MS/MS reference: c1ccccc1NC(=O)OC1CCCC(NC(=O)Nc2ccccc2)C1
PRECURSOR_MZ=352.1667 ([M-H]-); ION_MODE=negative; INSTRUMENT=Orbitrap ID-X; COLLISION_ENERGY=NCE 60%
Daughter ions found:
<mz>41.9980 92.0499 140.0709</mz>
<intensity>26 100 21</intensity>
